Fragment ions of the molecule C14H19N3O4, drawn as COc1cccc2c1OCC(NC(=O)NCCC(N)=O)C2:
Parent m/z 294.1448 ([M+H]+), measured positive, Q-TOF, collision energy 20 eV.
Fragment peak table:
MZ:
72.0450 89.0717 115.0520 163.0766 180.1030 277.1185 294.1436
Abundance:
37 100 7 25 40 33 6
assignment:
[C3H6NO+] [C3H9N2O+] [C4H7N2O2+] [C10H11O2+] [C10H14NO2+] [C14H17N2O4+] [C14H20N3O4+]
